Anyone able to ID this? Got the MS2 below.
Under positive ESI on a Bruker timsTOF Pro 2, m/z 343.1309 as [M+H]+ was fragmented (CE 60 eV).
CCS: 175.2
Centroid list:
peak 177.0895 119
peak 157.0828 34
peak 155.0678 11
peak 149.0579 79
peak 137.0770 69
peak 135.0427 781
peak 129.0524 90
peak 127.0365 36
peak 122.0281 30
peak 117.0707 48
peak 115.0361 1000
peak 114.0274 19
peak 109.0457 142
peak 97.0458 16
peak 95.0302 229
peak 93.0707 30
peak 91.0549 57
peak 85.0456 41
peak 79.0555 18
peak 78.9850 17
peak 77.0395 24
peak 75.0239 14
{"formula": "C13H21F3N2O3S", "smiles": "CS(=O)(=O)NC(C)C(=O)NC12CCC(C(F)(F)F)(CC1)CC2"}
